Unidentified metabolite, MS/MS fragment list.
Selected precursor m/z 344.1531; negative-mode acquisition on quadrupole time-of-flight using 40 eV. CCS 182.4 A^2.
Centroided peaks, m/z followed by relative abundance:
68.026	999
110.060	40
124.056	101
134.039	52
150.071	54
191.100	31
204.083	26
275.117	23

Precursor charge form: [M-H]-
Neutral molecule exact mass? 345.1601
Peak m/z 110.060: C6H8NO-
Which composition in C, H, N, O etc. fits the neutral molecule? C17H20FN5O2
Total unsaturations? 10
Give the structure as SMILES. Cc1cc(F)ccc1N1CCCC(NC(=O)CCn2cncn2)C1=O
Compound: N-[1-(4-fluoro-2-methylphenyl)-2-oxopiperidin-3-yl]-3-(1H-1,2,4-triazol-1-yl)propanamide
